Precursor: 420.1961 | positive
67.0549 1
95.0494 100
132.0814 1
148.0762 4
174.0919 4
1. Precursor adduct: [M+H]+
2. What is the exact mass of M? 419.1879
3. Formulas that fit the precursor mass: C23H31Cl2N3 (-1.6 ppm), C21H29N3O4S (+2.3 ppm), C16H27ClF5N5 (+3.1 ppm), C14H23F6N7O (+4.8 ppm), C20H28F3NO5 (-7.5 ppm); 117 CHNOPSFCl formulas within 10 ppm
4. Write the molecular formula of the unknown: C21H29N3O4S
5. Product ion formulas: 174.0919 C11H12NO+, 148.0762 C9H10NO+, 95.0494 C6H7O+
6. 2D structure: CC(=O)N1c2ccc(S(=O)(=O)N(CCN(C)C)Cc3ccc(C)o3)cc2CC1C
7. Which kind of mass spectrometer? Bruker timsTOF Pro 2
8. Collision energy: 60 eV
9. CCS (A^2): 204.1
